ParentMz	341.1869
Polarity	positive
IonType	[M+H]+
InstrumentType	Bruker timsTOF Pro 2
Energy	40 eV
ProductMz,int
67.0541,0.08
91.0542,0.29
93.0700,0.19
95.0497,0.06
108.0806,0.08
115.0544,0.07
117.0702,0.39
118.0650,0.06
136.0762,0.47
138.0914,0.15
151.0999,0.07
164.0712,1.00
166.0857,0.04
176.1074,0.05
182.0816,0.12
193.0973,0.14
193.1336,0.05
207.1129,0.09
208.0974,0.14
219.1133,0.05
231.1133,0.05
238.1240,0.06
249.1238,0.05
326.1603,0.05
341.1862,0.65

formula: C20H24N2O3
smiles: C(C)(C)c1cc(C(=O)N2CCOC(Cc3ccccc3)C2)cc(O)n1
